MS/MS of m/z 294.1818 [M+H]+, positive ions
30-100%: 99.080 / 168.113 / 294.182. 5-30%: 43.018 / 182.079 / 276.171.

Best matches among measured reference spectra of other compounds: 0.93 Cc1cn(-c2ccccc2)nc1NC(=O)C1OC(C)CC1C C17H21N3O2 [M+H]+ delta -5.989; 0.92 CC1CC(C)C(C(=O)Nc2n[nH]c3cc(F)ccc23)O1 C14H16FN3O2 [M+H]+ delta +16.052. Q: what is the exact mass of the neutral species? 293.1739. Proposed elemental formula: C15H23N3O3. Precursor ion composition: C15H24N3O3+. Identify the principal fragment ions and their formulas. 276.171 C15H22N3O2+, 168.113 C8H14N3O+, 99.080 C6H11O+, 43.018 C2H3O+. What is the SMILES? C1CCC(c2cc(NC(=O)C3OC(C)CC3C)n[nH]2)CO1. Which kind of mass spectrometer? Orbitrap ID-X. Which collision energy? NCE 30%.
